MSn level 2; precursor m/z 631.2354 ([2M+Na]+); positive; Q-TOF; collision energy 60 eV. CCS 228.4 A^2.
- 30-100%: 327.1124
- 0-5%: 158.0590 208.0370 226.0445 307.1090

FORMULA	C16H17FN2O3
FRAGMENTS	208.0370 C11H7NNaO2+
SMILES	O=C(Cn1ccc2ccccc2c1=O)N1CC(F)CC1CO
